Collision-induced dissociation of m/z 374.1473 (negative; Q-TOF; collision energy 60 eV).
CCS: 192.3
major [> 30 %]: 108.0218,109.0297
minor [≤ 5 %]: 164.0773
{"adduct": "[M+HCOO]-", "formula": "C16H19N5O3", "fragments": "109.0297 C6H5O2-; 108.0218 C4H2N3O-", "smiles": "c1ccc2c(c1)OCC(CNC(=O)NCc1nnc3n1CCC3)O2", "name": "1-[(2,3-dihydro-1,4-benzodioxin-2-yl)methyl]-3-({5H,6H,7H-pyrrolo[2,1-c][1,2,4]triazol-3-yl}methyl)urea"}
